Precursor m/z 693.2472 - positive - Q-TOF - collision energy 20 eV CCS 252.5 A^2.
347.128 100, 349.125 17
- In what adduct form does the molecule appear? [2M+H]+
- What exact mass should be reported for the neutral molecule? 346.1197
- What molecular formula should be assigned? C17H19ClN4O2
